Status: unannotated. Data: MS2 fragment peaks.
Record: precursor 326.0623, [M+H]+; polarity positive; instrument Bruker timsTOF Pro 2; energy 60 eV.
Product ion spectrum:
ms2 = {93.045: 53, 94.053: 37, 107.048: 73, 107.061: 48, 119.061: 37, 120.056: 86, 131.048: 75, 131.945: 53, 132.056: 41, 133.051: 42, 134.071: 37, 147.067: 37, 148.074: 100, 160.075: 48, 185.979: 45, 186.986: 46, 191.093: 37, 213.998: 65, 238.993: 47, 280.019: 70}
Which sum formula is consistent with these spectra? C12H16BrN5O
Any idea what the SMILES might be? COCCn1cc(Nc2nc(C)nc(C)c2Br)cn1
